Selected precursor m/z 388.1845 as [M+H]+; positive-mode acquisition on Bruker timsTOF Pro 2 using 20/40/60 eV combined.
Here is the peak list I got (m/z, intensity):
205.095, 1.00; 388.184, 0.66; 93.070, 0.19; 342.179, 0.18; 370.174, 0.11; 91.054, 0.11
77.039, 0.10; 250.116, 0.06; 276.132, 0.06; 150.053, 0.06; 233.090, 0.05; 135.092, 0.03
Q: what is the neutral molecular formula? C18H24F3N3O3
Putative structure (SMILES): Cc1nn(CC(F)(F)F)c(C)c1C(C)C(=O)NC1CC2CC(C(=O)O)CC21
